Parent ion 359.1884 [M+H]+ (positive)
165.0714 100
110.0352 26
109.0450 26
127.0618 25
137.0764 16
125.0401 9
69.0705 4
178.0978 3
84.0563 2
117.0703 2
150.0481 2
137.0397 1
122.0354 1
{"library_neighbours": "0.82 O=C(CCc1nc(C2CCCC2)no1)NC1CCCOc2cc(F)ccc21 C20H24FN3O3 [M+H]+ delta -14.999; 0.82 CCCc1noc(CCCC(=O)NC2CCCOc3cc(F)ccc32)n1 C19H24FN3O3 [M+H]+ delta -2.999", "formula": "C19H23FN4O2", "fragments": "165.0714 C10H10FO+, 137.0764 C9H10F+, 127.0618 C4H7N4O+, 110.0352 C4H4N3O+, 109.0450 C7H6F+", "smiles": "CC(C1CC1)n1cc(NC(=O)NC2CCCOc3cc(F)ccc32)cn1", "name": "3-[1-(1-cyclopropylethyl)-1H-pyrazol-4-yl]-1-(8-fluoro-2,3,4,5-tetrahydro-1-benzoxepin-5-yl)urea", "instrument": "Bruker timsTOF Pro 2", "collision_energy": "40 eV", "ccs": "196.5"}
